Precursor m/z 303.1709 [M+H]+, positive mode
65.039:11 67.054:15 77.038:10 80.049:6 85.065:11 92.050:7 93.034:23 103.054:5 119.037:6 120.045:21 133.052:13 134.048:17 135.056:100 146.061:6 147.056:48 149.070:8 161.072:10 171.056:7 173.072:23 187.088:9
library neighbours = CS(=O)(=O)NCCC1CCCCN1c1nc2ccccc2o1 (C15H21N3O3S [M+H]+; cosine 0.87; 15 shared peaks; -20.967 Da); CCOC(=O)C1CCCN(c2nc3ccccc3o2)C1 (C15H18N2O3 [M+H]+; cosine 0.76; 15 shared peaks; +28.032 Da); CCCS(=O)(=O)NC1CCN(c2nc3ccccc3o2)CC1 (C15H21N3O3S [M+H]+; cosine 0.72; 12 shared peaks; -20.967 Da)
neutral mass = 302.1630
formula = C17H22N2O3
precursor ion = C17H23N2O3+
smiles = c1ccc2oc(N(CC3CCCO3)CC3CCCO3)nc2c1
instrument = Bruker timsTOF Pro 2
collision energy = 60 eV
ccs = 169.7
